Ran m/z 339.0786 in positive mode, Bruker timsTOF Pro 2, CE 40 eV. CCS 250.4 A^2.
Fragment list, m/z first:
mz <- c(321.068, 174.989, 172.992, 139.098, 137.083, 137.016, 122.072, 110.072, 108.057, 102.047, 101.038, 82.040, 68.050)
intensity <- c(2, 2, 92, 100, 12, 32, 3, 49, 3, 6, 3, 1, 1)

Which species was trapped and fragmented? [M+H]+
exact_mass_neutral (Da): 338.0701
Which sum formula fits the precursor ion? C15H17Cl2N4O+
Fragmentation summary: 172.992 C8H7Cl2+, 139.098 C6H11N4+, 110.072 C5H8N3+
The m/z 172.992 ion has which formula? C8H7Cl2+
Interpret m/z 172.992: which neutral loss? C7H10N4O
Formula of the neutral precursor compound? C15H16Cl2N4O
Calc. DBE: 9
Functional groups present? amide, benzene ring, pyrrolidine, aryl chloride
Name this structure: 2-(3,4-dichlorophenyl)-1-[3-(4H-1,2,4-triazol-3-yl)pyrrolidin-1-yl]propan-1-one
Structure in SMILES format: CC(C(=O)N1CCC(c2nnc[nH]2)C1)c1ccc(Cl)c(Cl)c1
